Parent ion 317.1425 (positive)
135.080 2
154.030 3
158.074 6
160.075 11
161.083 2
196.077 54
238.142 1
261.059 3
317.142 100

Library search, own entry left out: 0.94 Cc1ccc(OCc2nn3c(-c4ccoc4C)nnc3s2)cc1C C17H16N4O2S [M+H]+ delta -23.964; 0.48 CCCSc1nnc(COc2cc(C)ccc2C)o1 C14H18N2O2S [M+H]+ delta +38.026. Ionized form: [M+H]+. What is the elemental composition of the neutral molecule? C16H20N4OS. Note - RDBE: 9. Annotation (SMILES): c1(C)cc(OCc2nn3c(CCCC)nnc3s2)ccc1C. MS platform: Orbitrap ID-X. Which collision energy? NCE 20%.
